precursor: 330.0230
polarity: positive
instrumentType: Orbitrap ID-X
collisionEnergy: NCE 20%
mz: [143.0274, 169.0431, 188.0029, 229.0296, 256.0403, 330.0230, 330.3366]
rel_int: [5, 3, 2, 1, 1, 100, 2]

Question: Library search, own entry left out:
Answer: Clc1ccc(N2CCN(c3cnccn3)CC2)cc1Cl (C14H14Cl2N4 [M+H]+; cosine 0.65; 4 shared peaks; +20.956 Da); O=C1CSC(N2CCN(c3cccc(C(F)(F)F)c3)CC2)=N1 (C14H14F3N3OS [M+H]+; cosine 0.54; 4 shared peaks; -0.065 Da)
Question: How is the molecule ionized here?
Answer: [M+H]+
Question: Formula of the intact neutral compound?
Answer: C13H13Cl2N3OS
Question: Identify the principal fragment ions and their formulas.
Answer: 143.0274 C5H7N2OS+
Question: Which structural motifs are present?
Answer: aniline nitrogen, thioether, benzene ring, piperazine, aryl chloride
Question: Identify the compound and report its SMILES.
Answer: O=C1CSC(N2CCN(c3ccc(Cl)c(Cl)c3)CC2)=N1
Question: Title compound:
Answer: 2-[4-(3,4-dichlorophenyl)-1-piperazinyl]-1,3-thiazol-4(5H)-one
